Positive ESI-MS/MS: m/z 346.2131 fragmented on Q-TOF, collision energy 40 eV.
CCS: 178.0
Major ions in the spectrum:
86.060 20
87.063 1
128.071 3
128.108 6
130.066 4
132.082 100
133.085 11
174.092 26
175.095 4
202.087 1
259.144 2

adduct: [M+H]+
formula: C19H27N3O3
groups: amide, tertiary amine, benzene ring, morpholine
smiles: CC(=O)N1Cc2ccccc2CC1C(=O)NCC(C)N1CCOCC1
